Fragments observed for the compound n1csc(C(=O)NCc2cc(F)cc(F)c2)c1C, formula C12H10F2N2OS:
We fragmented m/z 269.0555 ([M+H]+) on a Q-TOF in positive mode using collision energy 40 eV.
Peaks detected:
	x=100.0217 y=100
	x=73.0109 y=39
	x=127.0354 y=12
	x=126.0006 y=7
	x=102.0177 y=5
	x=70.9949 y=4
	x=269.0555 y=3
	x=98.0058 y=2
CCS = 164.7
